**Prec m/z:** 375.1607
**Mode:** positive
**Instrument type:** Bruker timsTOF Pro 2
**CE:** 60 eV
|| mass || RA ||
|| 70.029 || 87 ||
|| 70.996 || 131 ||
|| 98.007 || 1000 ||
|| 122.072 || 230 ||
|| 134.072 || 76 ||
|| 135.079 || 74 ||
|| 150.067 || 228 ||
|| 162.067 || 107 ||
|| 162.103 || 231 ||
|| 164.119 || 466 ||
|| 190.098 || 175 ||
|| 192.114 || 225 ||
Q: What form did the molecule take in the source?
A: [M+H]+
Q: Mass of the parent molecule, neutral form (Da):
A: 374.1525
Q: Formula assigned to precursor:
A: C17H23N6O2S+
Q: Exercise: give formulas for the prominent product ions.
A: 192.114 C10H14N3O+, 190.098 C10H12N3O+, 164.119 C9H14N3+, 162.103 C9H12N3+, 162.067 C8H8N3O+, 150.067 C7H8N3O+, 122.072 C6H8N3+, 98.007 C4H4NS+
Q: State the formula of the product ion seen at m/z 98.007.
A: C4H4NS+
Q: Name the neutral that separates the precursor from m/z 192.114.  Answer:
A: C7H9N3OS
Q: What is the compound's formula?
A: C17H22N6O2S
Q: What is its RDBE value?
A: 10
Q: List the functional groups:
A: aniline nitrogen; urea; morpholine; pyrrolidine; thiazole; pyrimidine
Q: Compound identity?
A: 2-[2-(pyrrolidin-1-yl)pyrimidin-4-yl]-N-[(1,3-thiazol-4-yl)methyl]morpholine-4-carboxamide
Q: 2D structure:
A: O=C(NCc1cscn1)N1CCOC(c2ccnc(N3CCCC3)n2)C1
